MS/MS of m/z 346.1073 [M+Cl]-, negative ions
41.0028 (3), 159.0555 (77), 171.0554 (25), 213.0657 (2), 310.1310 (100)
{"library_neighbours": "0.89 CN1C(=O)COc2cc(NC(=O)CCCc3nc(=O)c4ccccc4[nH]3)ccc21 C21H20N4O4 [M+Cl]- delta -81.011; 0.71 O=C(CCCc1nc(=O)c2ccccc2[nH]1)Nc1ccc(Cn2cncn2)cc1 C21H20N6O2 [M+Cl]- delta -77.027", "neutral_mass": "311.1382", "formula": "C16H17N5O2", "precursor_ion": "C16H17ClN5O2-", "fragments": "310.1310 C16H16N5O2-", "neutral_losses": "ClH (hydrogen chloride) to 310.1310", "smiles": "Cn1cc(NC(=O)CCCc2nc(=O)c3ccccc3[nH]2)cn1", "instrument": "Orbitrap ID-X", "collision_energy": "stepped or merged NCE 15/20/60"}
